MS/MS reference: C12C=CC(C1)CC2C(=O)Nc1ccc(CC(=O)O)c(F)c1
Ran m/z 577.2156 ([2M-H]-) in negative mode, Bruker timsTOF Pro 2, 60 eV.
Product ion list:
150.0359:2[C8H5FNO-] 158.0613:6[C10H8NO-] 178.0673:100[C10H9FNO-] 244.1138:87[C15H15FNO-]
